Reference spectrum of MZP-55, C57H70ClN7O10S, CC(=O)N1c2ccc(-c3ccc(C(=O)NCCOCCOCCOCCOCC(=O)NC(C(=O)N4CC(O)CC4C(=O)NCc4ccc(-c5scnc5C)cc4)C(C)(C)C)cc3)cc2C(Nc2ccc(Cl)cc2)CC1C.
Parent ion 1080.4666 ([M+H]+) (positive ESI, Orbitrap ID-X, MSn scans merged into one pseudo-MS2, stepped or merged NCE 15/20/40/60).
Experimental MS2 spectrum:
<peaks>
68.049,0.11 C4H6N+
86.060,0.25 C4H8NO+
115.054,0.06
128.062,0.14
188.053,1.00 C11H10NS+
205.089,0.67
237.080,0.13
247.100,0.14
248.108,0.15
275.119,0.27
290.119,0.78
318.128,0.50
333.161,0.30
608.334,0.11
636.328,0.20
</peaks>
